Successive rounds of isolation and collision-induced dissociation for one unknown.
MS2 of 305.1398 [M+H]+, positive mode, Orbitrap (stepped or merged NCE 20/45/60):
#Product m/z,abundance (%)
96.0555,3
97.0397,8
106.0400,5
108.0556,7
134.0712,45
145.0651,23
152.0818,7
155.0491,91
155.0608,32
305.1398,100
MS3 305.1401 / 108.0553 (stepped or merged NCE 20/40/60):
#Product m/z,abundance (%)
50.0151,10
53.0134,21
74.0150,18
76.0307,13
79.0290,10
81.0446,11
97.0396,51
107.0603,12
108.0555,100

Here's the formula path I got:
C18H17N4O+, minus C13H11NO gives C5H6N3+
{"formula": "C18H16N4O", "smiles": "O=C(c1cccc2ccccc12)N1CC(Nc2ncccn2)C1"}
